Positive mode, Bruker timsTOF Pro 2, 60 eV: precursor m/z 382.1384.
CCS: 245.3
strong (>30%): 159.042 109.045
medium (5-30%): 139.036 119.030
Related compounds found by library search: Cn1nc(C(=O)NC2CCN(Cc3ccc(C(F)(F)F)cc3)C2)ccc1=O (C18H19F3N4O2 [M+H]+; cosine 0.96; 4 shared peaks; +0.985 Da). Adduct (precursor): [M+H]+. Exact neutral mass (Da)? 381.1300. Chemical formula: C18H18F3N3O3. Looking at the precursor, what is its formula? C18H19F3N3O3+. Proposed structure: CCOC(=O)N1CCc2nn(Cc3cccc(C(F)(F)F)c3)c(=O)cc2C1.
